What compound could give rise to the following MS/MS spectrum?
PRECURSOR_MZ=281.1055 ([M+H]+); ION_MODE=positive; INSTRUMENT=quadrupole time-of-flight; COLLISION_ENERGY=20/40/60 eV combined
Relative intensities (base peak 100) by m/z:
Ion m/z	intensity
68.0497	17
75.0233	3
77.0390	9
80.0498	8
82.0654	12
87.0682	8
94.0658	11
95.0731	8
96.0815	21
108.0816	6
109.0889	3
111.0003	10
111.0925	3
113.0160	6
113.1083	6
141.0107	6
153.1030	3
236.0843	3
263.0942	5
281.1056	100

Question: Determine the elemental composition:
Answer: C14H17ClN2O2
Question: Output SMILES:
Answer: O=C(COc1ccccc1Cl)N1CCC2CNCC21
